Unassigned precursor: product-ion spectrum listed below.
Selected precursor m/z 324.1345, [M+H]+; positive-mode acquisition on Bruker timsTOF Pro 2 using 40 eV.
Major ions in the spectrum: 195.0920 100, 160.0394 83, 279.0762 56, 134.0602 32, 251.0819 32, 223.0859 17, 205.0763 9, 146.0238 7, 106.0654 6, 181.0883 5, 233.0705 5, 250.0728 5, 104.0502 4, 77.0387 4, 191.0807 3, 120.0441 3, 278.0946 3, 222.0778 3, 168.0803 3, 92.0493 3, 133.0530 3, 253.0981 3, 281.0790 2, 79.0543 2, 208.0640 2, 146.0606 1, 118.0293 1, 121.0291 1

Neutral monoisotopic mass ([M+H]+): 324.1345 - 1.0073 = 323.1272 Da
Against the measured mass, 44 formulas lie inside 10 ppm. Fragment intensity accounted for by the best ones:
C18H17N3O3 +0.7 ppm, 100%
C12H18N7O2P +3.9 ppm, 99%
C11H14FN9O2 +5.5 ppm, 100%
Fragment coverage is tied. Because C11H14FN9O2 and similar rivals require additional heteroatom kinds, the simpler C18H17N3O3 is chosen (+0.7 ppm; RDBE 12).
Key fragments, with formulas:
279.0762 C16H11N2O3+, loss of dimethylamine or ethylamine (C2H7N)
251.0819 C15H11N2O2+, loss of C3H7NO
223.0859 C14H11N2O+, loss of C4H7NO2
205.0763 C14H9N2+, loss of C4H9NO3
195.0920 C13H11N2+, loss of C5H7NO3
160.0394 C9H6NO2+, loss of C9H12N2O
146.0238 C8H4NO2+, loss of C10H14N2O
134.0602 C8H8NO+, loss of C10H10N2O2
106.0654 C7H8N+, loss of C11H10N2O3
Substructure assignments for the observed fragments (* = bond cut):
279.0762 *C(=O)c1cccc(NC(=O)c2cc3nc(C)ccc3o2)c1
251.0819 *c1cccc(NC(=O)c2cc3nc(C)ccc3o2)c1
160.0394 *C(=O)c1cc2nc(C)ccc2o1
134.0602 *c1cc2nc(C)ccc2o1
Solution: N-[3-(ethylcarbamoyl)phenyl]-5-methylfuro[3,2-b]pyridine-2-carboxamide (C18H17N3O3), SMILES CCNC(=O)c1cccc(NC(=O)c2cc3nc(C)ccc3o2)c1.
